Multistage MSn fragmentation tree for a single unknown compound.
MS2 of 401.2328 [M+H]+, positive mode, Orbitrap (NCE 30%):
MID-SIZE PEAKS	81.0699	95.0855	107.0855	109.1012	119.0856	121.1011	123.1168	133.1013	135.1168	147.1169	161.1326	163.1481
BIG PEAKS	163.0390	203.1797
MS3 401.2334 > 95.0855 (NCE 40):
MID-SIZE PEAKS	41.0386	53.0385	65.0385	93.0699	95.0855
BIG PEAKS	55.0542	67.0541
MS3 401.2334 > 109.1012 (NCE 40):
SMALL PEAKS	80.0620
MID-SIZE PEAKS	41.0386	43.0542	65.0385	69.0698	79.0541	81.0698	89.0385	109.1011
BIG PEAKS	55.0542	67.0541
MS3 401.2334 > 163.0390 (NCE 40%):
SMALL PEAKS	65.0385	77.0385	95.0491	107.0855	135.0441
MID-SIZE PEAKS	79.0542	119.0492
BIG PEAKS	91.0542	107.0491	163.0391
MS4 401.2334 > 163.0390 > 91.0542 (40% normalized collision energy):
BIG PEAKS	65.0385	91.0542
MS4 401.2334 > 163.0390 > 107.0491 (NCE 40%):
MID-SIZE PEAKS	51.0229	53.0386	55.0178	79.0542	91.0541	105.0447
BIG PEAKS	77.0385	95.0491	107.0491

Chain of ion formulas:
C24H33O5+ -(C17H22O5)-> C7H11+
C24H33O5+ -(C16H20O5)-> C8H13+
C24H33O5+ -(C15H26O2)-> C9H7O3+ -(C2O3)-> C7H7+
C24H33O5+ -(C15H26O2)-> C9H7O3+ -(C2O2)-> C7H7O+
{"formula": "C24H32O5", "class": "Coumarins and derivatives", "smiles": "CC1(O)CCC2C(C)(C)C(O)CCC2(C)C1COc1ccc2ccc(=O)oc2c1", "name": "7-[(2,6-dihydroxy-2,5,5,8a-tetramethyl-3,4,4a,6,7,8-hexahydro-1H-naphthalen-1-yl)methoxy]chromen-2-one"}
